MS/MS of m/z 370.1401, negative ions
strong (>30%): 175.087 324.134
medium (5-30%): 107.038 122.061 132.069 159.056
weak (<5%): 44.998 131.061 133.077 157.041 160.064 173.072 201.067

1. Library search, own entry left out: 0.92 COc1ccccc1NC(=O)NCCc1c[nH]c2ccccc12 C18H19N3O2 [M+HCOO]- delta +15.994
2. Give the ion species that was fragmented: [M+HCOO]-
3. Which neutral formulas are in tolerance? C16H21F2N3S (-1.6 ppm), C10H20F5N3O3 (-1.8 ppm), C18H19N3O3 (-2.3 ppm); 20 CHNOPSFCl formulas within 5 ppm
4. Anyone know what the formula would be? C18H19N3O3
5. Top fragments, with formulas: 324.134 C18H18N3O3-, 201.067 C11H9N2O2-, 175.087 C10H11N2O-, 159.056 C9H7N2O-, 132.069 C8H8N2-, 122.061 C7H8NO-, 107.038 C6H5NO-
6. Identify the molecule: 1-(1-acetylindolin-5-yl)-3-(4-methoxyphenyl)urea
7. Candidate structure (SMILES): COc1ccc(NC(=O)Nc2ccc3c(c2)CCN3C(C)=O)cc1
8. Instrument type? Orbitrap ID-X, MSn scans merged into one pseudo-MS2
9. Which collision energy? stepped or merged NCE 15/20/40/60
